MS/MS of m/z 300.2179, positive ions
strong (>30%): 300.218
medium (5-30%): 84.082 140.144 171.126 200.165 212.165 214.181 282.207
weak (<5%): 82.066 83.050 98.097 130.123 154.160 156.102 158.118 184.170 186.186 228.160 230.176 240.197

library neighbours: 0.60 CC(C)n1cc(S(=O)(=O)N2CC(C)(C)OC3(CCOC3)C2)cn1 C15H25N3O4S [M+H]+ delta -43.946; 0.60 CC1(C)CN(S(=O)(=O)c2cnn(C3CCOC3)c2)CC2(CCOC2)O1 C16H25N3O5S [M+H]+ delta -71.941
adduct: [M+H]+
formula: C16H29NO4
fragments: 282.207 C16H28NO3+, 214.181 C12H24NO2+, 171.126 C9H17NO2+, 140.144 C9H18N+, 84.082 C5H10N+
smiles: CCCCC(C(=O)OC)N1CC(C)(C)OC2(CCOC2)C1
instrument: Bruker timsTOF Pro 2
collision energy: stepped 20/40/60 eV
